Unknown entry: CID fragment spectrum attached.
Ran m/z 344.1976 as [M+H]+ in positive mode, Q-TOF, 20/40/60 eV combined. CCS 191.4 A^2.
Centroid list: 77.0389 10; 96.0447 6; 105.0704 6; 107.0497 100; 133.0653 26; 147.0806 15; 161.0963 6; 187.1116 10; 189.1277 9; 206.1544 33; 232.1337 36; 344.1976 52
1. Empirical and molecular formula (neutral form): C19H25N3O3
2. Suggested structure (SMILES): C(=O)(NCc1cc(C)no1)N1CCC(CCc2ccc(O)cc2)CC1
3. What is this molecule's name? 4-[2-(4-hydroxyphenyl)ethyl]-N-[(3-methyl-1,2-oxazol-5-yl)methyl]piperidine-1-carboxamide
